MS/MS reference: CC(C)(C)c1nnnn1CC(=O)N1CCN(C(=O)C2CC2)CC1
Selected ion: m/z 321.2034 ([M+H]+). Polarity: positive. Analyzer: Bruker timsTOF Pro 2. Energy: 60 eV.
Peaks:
111.0926 [100] / 113.0715 [96] / 85.0767 [84] / 99.0921 [38] / 83.0610 [22] / 138.0917 [21] / 69.0341 [20] / 86.0844 [17]
87.0929 [16] / 68.0506 [16] / 111.0800 [14] / 82.0652 [14] / 97.0772 [14] / 84.0687 [13] / 71.0606 [13] / 70.0660 [11]
